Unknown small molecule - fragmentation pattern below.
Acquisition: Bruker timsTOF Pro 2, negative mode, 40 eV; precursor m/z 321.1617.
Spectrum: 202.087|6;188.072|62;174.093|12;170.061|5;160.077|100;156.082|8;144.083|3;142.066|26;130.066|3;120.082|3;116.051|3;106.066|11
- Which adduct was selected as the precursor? [M-H]-
- Exact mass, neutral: 322.1681
- Formula, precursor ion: C20H21N2O2-
- What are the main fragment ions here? 188.072 C11H10NO2-; 174.093 C11H12NO-; 160.077 C10H10NO-; 142.066 C10H8N-; 106.066 C7H8N-
- What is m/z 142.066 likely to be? C10H8N-
- The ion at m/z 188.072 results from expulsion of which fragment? C9H11N
- Formula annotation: C20H22N2O2
- how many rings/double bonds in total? 11
- Functional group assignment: amide, lactam, benzene ring
- Canonical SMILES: Cc1ccccc1NC(=O)C1CC(=O)N(c2cccc(C)c2C)C1
